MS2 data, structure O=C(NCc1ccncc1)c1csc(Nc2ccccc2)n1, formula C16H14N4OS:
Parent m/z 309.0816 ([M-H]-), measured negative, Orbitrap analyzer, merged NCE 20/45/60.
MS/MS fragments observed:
m/e & relative abundance & Ion \\
309.081 & 100 & C16H13N4OS- \\
175.033 & 15 & C9H7N2S- \\
174.066 & 2 &  \\
141.045 & 5 &  \\
133.040 & 2 & C7H5N2O- \\
117.045 & 16 & C7H5N2- \\
40.019 & 7 & C2H2N- \\
